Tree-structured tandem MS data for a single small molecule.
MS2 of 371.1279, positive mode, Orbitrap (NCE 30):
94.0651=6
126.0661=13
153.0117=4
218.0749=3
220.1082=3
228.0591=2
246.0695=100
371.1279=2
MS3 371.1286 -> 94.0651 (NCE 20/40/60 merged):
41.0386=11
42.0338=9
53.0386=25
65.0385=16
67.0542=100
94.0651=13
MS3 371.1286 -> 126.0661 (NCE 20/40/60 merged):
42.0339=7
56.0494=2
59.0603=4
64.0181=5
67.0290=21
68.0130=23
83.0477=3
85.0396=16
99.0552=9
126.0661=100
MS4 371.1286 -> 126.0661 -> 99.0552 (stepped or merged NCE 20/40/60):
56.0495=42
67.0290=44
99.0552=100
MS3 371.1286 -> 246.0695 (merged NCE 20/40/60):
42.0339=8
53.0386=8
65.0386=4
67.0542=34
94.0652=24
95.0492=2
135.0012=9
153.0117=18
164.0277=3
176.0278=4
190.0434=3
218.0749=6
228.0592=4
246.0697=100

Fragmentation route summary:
C17H19N6O2S+ -(C11H11N5O2S)-> C6H8N+
C17H19N6O2S+ -(C12H11N3OS)-> C5H8N3O+ -(CHN)-> C4H7N2O+
C17H19N6O2S+ -(C5H7N3O)-> C12H12N3OS+
Question: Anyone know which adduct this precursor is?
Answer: [M+H]+
Question: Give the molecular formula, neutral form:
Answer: C17H18N6O2S
Question: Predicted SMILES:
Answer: COc1cc(NC(=O)C2CCCN(c3ncnc4sccc34)C2)ncn1
